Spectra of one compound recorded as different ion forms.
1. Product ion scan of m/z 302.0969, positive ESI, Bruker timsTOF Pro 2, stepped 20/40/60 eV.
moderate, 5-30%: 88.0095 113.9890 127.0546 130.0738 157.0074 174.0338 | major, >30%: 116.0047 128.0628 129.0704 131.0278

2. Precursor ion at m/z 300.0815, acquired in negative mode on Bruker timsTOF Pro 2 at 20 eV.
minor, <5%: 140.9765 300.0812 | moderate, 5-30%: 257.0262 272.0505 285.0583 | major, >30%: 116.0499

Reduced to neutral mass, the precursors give 301.0896 from 302.0969 as [M+H]+; 301.0888 from 300.0815 as [M-H]-.
Question: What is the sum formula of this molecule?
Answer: C15H15N3O2S
Question: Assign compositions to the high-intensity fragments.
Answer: from the [M+H]+ precursor, 157.0074 C5H5N2O2S+; 131.0278 C4H7N2OS+; 129.0704 C10H9+; 128.0628 C10H8+; 116.0047 C3H4N2OS+
Question: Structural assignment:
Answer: COc1cnc(NC(=O)N2C3CCC2c2ccccc23)s1
